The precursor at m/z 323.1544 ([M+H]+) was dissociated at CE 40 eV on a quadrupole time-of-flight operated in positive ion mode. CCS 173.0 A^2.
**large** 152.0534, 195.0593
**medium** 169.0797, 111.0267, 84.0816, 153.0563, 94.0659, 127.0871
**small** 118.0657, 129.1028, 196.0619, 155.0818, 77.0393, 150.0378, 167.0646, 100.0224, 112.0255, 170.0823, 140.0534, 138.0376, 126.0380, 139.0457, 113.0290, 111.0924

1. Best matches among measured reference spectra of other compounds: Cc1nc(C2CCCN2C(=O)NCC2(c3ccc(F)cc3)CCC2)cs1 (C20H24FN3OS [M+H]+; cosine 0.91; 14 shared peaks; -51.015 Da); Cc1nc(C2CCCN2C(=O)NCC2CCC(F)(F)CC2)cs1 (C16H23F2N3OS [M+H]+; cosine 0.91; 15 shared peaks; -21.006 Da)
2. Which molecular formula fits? C15H22N4O2S
3. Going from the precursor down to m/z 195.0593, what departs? C6H12N2O
4. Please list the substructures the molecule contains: lactam, urea, pyrrolidine, thiazole
5. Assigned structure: Cc1nc(C2CCCN2C(=O)NC2C(=O)NCCC2C)cs1
